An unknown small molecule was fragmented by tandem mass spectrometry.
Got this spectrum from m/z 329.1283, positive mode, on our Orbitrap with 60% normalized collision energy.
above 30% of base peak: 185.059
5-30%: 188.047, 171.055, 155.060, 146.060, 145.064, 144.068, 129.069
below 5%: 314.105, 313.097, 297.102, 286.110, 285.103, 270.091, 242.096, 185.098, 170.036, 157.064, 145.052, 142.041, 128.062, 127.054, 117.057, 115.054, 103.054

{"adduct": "[M+H]+", "formula": "C21H16N2O2", "name": "3-methoxy-N-(5-quinolinyl)-2-naphthamide", "smiles": "COc1cc2ccccc2cc1C(=O)Nc1cccc2ncccc12"}
